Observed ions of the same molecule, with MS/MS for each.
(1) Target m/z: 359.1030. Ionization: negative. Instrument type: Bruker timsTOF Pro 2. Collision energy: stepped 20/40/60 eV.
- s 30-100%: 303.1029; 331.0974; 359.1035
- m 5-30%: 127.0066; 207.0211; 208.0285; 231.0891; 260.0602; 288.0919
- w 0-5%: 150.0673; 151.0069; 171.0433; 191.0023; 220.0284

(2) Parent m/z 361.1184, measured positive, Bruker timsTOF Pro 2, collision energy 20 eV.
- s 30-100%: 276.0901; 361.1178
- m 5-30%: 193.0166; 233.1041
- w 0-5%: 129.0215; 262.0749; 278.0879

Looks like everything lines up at 360.1103 from 359.1030 as [M-H]-; 360.1111 from 361.1184 as [M+H]+ neutral.
FORMULA	C16H17ClN6O2
FRAGMENTS	from the [M-H]- precursor, 260.0602 C13H11ClN3O-; 208.0285 C9H7ClN3O-
SMILES	O=c1nc(C2CCCCN2Cc2cc(=O)n3cc(Cl)ccc3n2)[nH][nH]1
